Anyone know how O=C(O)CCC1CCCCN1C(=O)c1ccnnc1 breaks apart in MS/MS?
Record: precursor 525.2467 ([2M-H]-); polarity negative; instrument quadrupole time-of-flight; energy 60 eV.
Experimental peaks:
ms2:
  79.0299: 100
  262.1199: 51
  218.1296: 45
  138.0922: 8
  244.1102: 5
  122.0370: 3
  216.1161: 3
  154.0878: 3
  190.1334: 3
Ion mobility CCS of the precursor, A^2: 220.5
